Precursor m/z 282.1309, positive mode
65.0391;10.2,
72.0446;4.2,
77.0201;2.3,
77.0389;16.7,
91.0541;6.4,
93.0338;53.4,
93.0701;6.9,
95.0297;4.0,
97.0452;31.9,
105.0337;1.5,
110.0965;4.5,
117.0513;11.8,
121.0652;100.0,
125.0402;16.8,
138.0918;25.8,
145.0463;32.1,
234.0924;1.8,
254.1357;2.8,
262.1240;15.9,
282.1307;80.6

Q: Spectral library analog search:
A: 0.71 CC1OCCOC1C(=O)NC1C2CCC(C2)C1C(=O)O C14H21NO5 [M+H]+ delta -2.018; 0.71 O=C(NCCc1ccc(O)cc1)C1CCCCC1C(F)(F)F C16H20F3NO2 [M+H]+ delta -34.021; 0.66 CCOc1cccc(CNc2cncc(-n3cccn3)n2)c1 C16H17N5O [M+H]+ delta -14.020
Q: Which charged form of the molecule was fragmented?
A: [M+H-H2O]+
Q: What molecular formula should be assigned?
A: C15H19F2NO3
Q: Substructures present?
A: carboxylic acid; amide
Q: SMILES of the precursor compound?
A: O=C(O)C1C2CCC(C2)C1NC(=O)C1C2CCC(F)(F)C21
Q: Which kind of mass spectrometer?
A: Bruker timsTOF Pro 2
Q: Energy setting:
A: 20/40/60 eV combined
Q: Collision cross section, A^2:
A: 164.6
